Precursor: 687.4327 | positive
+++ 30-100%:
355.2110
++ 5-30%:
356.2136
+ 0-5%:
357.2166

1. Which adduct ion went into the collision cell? [2M+Na]+
2. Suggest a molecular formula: C18H28N4O2
3. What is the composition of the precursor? C36H56N8NaO4+
4. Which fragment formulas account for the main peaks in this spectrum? 355.2110 C18H28N4NaO2+
5. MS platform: Bruker timsTOF Pro 2
6. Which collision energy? 40 eV
7. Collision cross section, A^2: 256.1
